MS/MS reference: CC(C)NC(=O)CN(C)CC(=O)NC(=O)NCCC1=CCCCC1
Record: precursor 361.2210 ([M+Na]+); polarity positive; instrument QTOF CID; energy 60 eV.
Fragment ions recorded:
MODERATE: m/z 72.0445 [C3H6NO+]	100.0777 [C5H10NO+]	116.0557
INTENSE: m/z 72.0810 [C4H10N+]	143.1204 [C7H15N2O+]
